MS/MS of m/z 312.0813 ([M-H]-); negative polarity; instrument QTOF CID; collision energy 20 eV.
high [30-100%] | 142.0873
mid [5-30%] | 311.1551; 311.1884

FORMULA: C15H17ClFNO3
GROUPS: carboxylic acid, amide, benzene ring, aryl fluoride, aryl chloride
SMILES: CC(CN(C(=O)Cc1c(F)cccc1Cl)C1CC1)C(=O)O
